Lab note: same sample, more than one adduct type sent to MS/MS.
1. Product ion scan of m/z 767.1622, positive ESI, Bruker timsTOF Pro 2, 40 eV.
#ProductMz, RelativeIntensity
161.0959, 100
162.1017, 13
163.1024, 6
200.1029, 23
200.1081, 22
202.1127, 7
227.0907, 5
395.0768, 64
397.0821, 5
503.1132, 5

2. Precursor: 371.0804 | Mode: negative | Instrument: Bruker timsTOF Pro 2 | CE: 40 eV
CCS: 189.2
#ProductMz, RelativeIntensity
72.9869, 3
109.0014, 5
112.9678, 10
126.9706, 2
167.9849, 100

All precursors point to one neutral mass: 372.0865 from 767.1622 as [2M+Na]+; 372.0877 from 371.0804 as [M-H]-.
Q: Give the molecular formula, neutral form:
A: C15H15F3N4O2S
Q: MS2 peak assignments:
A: from the [2M+Na]+ precursor, 161.0959 C11H13O+
Q: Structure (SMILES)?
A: COc1ccc(C(NC(=O)Nc2nnc(C(F)(F)F)s2)C2CC2)cc1
